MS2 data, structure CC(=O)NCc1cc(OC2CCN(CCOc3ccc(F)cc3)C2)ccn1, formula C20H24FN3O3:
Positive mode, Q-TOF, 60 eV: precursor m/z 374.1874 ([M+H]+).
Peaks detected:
[
120.0445(100) <C7H6NO+>
182.0819(81)
220.1798(3) <C13H22N3+>
262.1798(3)
307.0661(11)
]
CCS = 264.7
